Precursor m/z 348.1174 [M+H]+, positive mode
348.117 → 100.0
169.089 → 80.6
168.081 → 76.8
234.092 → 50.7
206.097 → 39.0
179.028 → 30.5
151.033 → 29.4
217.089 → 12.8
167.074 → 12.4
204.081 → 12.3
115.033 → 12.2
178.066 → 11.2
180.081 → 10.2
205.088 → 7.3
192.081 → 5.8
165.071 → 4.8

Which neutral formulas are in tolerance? C20H17N3OS (+2.6 ppm), C13H21ClF3NO4 (-2.9 ppm), C12H24F2NO4PS (-8.8 ppm); 79 CHNOPSFCl formulas within 10 ppm. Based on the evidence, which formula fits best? C20H17N3OS. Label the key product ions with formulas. 179.028 C8H7N2OS+; 169.089 C12H11N+; 168.081 C12H10N+. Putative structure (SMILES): Cc1csc2nc(CNc3ccccc3-c3ccccc3)cc(=O)n12. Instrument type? Bruker timsTOF Pro 2. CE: 20/40/60 eV combined. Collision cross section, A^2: 182.5.
